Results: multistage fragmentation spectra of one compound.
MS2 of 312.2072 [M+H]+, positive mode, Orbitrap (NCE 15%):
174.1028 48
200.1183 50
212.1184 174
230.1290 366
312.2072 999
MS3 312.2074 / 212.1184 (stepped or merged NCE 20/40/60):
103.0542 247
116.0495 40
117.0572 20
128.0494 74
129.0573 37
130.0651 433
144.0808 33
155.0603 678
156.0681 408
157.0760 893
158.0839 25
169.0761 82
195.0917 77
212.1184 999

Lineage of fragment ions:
C19H26N3O+, minus C6H12O gives C13H14N3+
{"formula": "C19H25N3O", "smiles": "c1ccc(-n2ccnc2)c(CNC2CCOC3(CCCC3)C2)c1"}
